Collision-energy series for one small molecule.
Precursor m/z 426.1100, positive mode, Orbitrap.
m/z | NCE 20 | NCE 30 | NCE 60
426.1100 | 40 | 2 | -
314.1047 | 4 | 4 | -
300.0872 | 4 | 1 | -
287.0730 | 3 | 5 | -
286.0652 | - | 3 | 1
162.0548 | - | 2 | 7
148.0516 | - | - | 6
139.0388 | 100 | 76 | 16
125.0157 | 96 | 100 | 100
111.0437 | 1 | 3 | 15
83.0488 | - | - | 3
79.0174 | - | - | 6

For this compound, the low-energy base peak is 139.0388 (C7H7O3+) and the high-energy base peak is 125.0157 (C7H6Cl+).
{"adduct": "[M+H]+", "fragments": "139.0388 C7H7O3+; 125.0157 C7H6Cl+; 111.0437 C6H7O2+", "formula": "C23H20ClNO5", "smiles": "COC(=O)c1ccc(COc2cccc3c2CCN(Cc2ccc(Cl)cc2)C3=O)o1"}
